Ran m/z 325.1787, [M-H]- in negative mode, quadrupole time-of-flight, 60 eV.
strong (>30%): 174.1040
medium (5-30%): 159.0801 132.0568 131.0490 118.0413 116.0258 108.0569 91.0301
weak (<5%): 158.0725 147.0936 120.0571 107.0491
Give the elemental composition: C17H22N6O. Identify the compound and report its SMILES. C1(CNc2nc(C(C)(C)C)ccc2C#N)CCOC1c1ncn[nH]1.
